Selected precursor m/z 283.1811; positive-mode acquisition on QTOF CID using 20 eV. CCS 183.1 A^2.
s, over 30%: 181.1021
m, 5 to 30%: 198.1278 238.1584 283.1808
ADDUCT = [M+H]+
NEUTRAL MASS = 282.1732
FORMULA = C18H22N2O
PRECURSOR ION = C18H23N2O+
GROUPS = amide; secondary amine; benzene ring
SMILES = CNC(C)C(=O)NCc1cccc(-c2ccc(C)cc2)c1
NAME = (2S)-N-({4'-methyl-[1,1'-biphenyl]-3-yl}methyl)-2-(methylamino)propanamide
